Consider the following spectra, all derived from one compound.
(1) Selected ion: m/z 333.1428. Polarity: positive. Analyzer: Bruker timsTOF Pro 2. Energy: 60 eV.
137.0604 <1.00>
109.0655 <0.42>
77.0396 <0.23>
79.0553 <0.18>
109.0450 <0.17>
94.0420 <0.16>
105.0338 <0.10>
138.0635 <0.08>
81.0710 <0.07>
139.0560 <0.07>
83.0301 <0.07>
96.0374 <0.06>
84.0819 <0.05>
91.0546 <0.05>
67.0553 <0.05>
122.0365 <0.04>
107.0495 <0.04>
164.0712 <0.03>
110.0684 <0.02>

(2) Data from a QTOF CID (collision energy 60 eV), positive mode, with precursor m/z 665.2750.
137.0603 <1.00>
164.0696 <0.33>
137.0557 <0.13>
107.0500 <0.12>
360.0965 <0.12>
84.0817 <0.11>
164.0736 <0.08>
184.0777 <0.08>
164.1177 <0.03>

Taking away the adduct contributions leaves 332.1355 from 333.1428 as [M+H]+, 332.1339 from 665.2750 as [2M+H]+.
Q: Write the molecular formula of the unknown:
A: C15H19F3N2O3
Q: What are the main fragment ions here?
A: from the [2M+H]+ precursor, 164.0696 C9H10NO2+, 84.0817 C5H10N+
Q: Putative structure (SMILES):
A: COc1ccc(OC(F)F)c(CNC(=O)NC2CCCC2F)c1
